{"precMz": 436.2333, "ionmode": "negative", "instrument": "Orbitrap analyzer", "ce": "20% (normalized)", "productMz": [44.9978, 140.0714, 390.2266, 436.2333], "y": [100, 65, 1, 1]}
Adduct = [M+HCOO]-
Neutral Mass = 391.2359
Candidate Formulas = C17H33F4NO4 (+1.3 ppm), C22H33NO5 (-2.0 ppm), C13H32F3N7OS (+2.5 ppm), C19H34FNO6 (-4.9 ppm); 18 CHNOPSFCl formulas within 5 ppm
Formula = C22H33NO5
Fragments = 140.0714 C7H10NO2-, 44.9978 CHO2-
Groups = ester, lactone, amide
Smiles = N(C(C)=O)C(C(=O)OC1CCC(C)(C)C2CC=C3C(=O)OCC3C12C)C(C)C
Name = Berkedrimane A
Reported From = Penicillium solitum
